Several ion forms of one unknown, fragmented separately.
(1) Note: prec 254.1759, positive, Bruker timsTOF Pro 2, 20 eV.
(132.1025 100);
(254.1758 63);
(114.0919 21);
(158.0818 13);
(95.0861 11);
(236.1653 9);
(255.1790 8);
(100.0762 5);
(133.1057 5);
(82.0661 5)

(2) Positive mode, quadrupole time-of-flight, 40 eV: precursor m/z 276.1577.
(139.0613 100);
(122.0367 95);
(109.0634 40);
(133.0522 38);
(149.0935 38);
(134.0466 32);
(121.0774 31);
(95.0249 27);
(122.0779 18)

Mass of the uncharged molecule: 253.1686 from 254.1759 as [M+H]+, 253.1685 from 276.1577 as [M+Na]+.
FORMULA	C14H23NO3
FRAGMENTS	from the [M+Na]+ precursor, 139.0613 C5H10NNaO2+, 133.0522 C8H7NO+, 122.0367 C7H6O2+, 109.0634 C5H10NaO+
SMILES	COC1CC(CO)N(C(=O)CC2=CCCCC2)C1
